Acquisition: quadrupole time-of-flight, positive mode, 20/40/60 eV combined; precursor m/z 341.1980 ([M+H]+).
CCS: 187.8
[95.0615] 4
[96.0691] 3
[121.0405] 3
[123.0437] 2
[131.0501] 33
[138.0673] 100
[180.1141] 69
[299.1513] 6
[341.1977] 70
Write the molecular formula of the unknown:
C19H24N4O2
Give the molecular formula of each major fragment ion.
180.1141 C9H14N3O+, 138.0673 C6H8N3O+, 131.0501 C9H7O+
What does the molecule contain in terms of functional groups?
urea; benzene ring; furan; pyrazole
In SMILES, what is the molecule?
Cc1nn(C(C)C)c(C)c1NC(=O)N(C)Cc1cc2ccccc2o1
